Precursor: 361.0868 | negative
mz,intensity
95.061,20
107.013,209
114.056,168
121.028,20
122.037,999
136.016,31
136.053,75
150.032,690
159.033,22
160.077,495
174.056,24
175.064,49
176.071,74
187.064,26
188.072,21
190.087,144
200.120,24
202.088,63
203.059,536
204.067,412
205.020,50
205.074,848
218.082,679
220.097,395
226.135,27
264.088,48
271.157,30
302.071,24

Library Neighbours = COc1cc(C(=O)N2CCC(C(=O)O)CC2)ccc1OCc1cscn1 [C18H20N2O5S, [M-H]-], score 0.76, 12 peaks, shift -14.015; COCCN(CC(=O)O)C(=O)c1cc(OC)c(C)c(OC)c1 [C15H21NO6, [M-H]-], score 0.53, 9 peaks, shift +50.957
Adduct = [M-H]-
Formula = C17H18N2O5S
Smiles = COc1cc(C(=O)N2CCCC2C(=O)O)ccc1OCc1cscn1
Instrument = Bruker timsTOF Pro 2
Collision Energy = 40 eV
Ccs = 176.8
